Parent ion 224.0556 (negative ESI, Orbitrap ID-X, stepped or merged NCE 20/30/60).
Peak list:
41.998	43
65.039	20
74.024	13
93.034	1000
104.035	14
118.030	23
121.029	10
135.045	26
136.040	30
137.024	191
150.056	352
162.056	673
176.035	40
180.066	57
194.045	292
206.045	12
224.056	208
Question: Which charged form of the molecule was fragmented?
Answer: [M-H]-
Question: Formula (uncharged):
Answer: C10H11NO5
Question: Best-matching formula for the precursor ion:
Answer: C10H10NO5-
Question: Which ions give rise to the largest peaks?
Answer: 194.045 C9H8NO4-; 180.066 C9H10NO3-; 162.056 C9H8NO2-; 150.056 C8H8NO2-; 93.034 C6H5O-
Question: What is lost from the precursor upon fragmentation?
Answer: CH2O (formaldehyde) to 194.045; CO2 (carbon dioxide) to 180.066
Question: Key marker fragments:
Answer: 41.998 = cyanate
Question: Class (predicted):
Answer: Benzene and substituted derivatives / Benzoic acids and derivatives
Question: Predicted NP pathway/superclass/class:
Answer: Amino acids and Peptides / Small peptides
Question: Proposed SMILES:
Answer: O=C(NC(CO)C(=O)O)c1ccccc1O
Question: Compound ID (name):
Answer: Madurastatin B2
